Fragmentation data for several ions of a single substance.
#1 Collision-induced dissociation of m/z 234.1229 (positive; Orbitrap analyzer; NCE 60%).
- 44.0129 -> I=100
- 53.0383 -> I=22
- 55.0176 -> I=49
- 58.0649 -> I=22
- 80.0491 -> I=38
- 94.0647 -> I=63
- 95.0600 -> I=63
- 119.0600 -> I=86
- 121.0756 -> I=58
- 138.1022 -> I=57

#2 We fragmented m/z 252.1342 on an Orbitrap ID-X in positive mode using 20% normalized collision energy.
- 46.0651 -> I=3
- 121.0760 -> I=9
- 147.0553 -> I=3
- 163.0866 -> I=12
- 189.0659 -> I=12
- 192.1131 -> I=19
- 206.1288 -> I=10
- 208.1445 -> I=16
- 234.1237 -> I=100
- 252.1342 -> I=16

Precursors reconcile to 251.1262 from 234.1229 as [M+H-H2O]+, 251.1269 from 252.1342 as [M+H]+.
1. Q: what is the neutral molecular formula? C12H17N3O3
2. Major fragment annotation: from the [M+H-H2O]+ precursor, 121.0756 C7H9N2+, 119.0600 C7H7N2+, 95.0600 C5H7N2+, 94.0647 C6H8N+, 44.0129 CH2NO+
3. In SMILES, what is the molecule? CCN1C(=O)CCC(C(=O)O)C1c1cnn(C)c1
